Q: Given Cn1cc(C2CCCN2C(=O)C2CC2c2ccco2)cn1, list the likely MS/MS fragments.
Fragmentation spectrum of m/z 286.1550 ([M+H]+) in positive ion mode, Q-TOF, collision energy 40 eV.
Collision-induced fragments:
m/z                Relative intensity assignment
107.050            100                C7H7O+
79.054             86                 C6H7+
77.039             58                 C6H5+
135.044            50                 C8H7O2+
70.065             30                 C4H8N+
135.091            27                 C8H11N2+
81.033             8                  C5H5O+
95.059             6                  C5H7N2+
94.064             6                  C6H8N+
93.045             3                  C5H5N2+
108.082            3                  C7H10N+
123.058            3
Ion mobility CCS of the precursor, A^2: 162.4
